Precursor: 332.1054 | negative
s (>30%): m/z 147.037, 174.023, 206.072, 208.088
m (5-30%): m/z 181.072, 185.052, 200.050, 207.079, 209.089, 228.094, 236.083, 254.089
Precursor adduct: [M-H]-
Q: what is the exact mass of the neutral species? 333.1125
What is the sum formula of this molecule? C16H16FN3O4
Please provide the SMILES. COCC1(C(=O)O)CCCN1C(=O)c1cc(F)cc2nccnc12
Which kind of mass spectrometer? Bruker timsTOF Pro 2
Collision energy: 40 eV
Collision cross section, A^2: 171.5
